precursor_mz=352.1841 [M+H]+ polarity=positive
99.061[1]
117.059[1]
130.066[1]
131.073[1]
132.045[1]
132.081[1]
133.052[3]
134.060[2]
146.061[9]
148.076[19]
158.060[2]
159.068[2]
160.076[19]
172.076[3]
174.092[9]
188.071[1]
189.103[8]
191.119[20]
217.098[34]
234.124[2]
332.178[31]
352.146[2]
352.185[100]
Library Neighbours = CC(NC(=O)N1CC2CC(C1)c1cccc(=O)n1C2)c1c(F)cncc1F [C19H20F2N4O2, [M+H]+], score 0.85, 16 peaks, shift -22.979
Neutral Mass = 351.1758
Candidate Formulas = C18H23F2N3O2 (+2.8 ppm), C11H26N7O4P (-4.5 ppm), C12H26ClN7O3 (-5.0 ppm), C11H20F3N9O (+7.2 ppm); 41 CHNOPSFCl formulas within 10 ppm
Formula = C18H23F2N3O2
Smiles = C1(F)(F)CCC(NC(=O)N2CC3CC(C2)c2cccc(=O)n2C3)CC1
Instrument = Bruker timsTOF Pro 2
Collision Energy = stepped 20/40/60 eV
Ccs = 179.9
